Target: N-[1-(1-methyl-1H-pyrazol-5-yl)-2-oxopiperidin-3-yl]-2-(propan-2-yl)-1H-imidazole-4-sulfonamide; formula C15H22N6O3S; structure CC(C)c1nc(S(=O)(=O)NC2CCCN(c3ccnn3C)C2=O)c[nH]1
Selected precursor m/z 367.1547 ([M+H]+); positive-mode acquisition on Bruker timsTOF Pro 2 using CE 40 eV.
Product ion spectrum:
{"mz": [70.0656, 71.0498, 98.0720, 99.0562, 109.0767, 110.0719, 111.0928, 149.0954, 150.1035, 157.0438, 165.1145, 173.0391, 177.1143, 178.0982, 193.1095, 195.1246],
 "height": [15, 8, 9, 6, 7, 5, 30, 9, 100, 37, 48, 24, 9, 6, 45, 46],
 "ion": ["C4H8N+", "C4H7O+", "C4H8N3+", "", "C6H9N2+", "C5H8N3+", "C6H11N2+", "", "C8H12N3+", "C6H9N2OS+", "C8H13N4+", "", "C9H13N4+", "C9H12N3O+", "C9H13N4O+", "C9H15N4O+"]}
CCS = 184.2
